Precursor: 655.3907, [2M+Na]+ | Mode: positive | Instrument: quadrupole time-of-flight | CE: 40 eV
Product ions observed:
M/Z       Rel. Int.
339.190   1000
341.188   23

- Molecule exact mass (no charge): 316.2012
- What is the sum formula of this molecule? C16H24N6O
- Precursor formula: C32H48N12NaO2+
- How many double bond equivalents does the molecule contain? 8
